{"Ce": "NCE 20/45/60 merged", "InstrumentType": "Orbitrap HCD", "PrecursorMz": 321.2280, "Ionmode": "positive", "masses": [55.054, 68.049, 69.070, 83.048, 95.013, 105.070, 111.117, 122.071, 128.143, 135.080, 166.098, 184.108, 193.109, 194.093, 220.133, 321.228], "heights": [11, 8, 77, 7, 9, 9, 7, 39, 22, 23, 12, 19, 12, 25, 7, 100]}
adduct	[M+H]+
neutral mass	320.2212
precursor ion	C17H29N4O2+
fragments	194.093 C9H12N3O2+; 193.109 C9H13N4O+; 166.098 C8H12N3O+; 135.080 C9H11O+; 128.143 C8H18N+; 122.071 C6H8N3+; 69.070 C5H9+; 55.054 C4H7+
formula	C17H28N4O2
rdbe	6
groups	amide
smiles	O=C(Cc1nc(C2CCOCC2)n[nH]1)NCCCC1CCCC1
